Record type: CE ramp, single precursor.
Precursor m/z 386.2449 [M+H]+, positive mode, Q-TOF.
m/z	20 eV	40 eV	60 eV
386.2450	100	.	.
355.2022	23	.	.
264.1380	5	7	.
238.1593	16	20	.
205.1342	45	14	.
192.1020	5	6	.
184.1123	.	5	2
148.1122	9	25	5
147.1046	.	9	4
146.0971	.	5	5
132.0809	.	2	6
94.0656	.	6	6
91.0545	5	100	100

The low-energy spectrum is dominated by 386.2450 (C22H32N3O3+), the high-energy spectrum by 91.0545 (C7H7+).
Main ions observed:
355.2022 C21H27N2O3+; 205.1342 C12H17N2O+; 148.1122 C10H14N+; 91.0545 C7H7+
What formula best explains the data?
C22H31N3O3
Connectivity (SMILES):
c1cccc(COCC(O)CN2CCCCC2c2ccc(C(=O)NC)n2C)c1
